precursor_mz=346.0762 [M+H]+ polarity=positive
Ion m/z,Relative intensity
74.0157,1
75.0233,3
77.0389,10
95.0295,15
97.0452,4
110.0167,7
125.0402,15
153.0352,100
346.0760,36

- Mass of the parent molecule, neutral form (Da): 345.0680
- What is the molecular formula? C17H13ClFN3O2
- Are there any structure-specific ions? 77.0389 = phenyl
- Name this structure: N-[1-(2-chlorophenyl)-1H-pyrazol-4-yl]-3-fluoro-4-methoxybenzamide
- Inferred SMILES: COc1ccc(C(=O)Nc2cnn(-c3ccccc3Cl)c2)cc1F
- Instrument: Bruker timsTOF Pro 2
- Energy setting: stepped 20/40/60 eV
- Collision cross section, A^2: 184.1
